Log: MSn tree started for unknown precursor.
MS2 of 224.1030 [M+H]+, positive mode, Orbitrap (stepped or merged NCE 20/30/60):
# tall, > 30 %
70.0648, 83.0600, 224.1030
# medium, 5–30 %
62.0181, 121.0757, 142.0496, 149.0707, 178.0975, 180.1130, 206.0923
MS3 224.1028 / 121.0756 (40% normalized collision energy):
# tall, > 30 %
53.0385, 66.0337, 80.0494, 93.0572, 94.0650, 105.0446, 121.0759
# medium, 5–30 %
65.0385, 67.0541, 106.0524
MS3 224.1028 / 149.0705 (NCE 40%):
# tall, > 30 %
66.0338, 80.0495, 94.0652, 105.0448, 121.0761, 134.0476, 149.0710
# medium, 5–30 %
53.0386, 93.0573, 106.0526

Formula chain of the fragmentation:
C10H14N3O3+, minus C3H5NO3 gives C7H9N2+
C10H14N3O3+, minus C2H5NO2 gives C8H9N2O+
Give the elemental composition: C10H13N3O3. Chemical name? 1-methyl-2-(1-methyl-1H-pyrazol-5-yl)-5-oxopyrrolidine-3-carboxylic acid. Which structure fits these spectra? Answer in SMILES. CN1C(=O)CC(C(=O)O)C1c1ccnn1C.
